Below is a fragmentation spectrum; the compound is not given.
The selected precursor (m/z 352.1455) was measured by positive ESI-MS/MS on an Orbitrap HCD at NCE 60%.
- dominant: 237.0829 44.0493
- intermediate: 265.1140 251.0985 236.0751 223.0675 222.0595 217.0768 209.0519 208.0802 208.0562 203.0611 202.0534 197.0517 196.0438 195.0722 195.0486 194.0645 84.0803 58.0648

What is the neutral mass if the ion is [M+H]+? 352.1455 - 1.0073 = 351.1382 Da.
Taking C17H19F2N3O3 from the 34 candidates at 5 ppm (-3.5 ppm error, RDBE 9).
Top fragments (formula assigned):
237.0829 C12H11F2N2O+, loss of C5H9NO2
236.0751 C12H10F2N2O+, loss of C5H10NO2
223.0675 C11H9F2N2O+, loss of C6H11NO2
222.0595 C11H8F2N2O+, loss of C6H12NO2
217.0768 C12H10FN2O+, loss of C5H10FNO2
203.0611 C11H8FN2O+, loss of C6H12FNO2
195.0486 C10H7F2NO+, loss of C7H13N2O2
194.0645 C10H8F2N2+, loss of C7H12NO3
44.0493 C2H6N+, loss of C15H14F2N2O3
Matched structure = lomefloxacin, C17H19F2N3O3, CCn1cc(C(=O)O)c(=O)c2cc(F)c(N3CCNC(C)C3)c(F)c21
